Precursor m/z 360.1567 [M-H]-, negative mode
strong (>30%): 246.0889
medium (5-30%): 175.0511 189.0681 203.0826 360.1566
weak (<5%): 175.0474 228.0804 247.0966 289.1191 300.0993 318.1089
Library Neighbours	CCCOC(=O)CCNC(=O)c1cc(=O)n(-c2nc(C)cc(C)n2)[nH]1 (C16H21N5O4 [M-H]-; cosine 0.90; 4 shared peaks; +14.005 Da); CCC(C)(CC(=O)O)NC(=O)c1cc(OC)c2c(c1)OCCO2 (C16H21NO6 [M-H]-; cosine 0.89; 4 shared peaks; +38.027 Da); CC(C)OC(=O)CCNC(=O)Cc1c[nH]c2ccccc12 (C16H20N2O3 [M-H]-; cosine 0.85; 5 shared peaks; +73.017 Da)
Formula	C18H23N3O5
Rdbe	9
Smiles	CCn1c(=O)c2ccccc2n(CC(=O)NCCC(=O)OC(C)C)c1=O
Instrument	Bruker timsTOF Pro 2
Collision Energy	20 eV
Ccs	186.2
